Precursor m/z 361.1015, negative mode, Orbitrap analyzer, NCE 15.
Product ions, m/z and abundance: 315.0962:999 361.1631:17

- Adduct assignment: [M+HCOO]-
- Elemental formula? C14H15F3N2O3
- Best-matching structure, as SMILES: CC1(C)C(C(F)(F)F)CCN1C(=O)c1ccnc(C(=O)O)c1
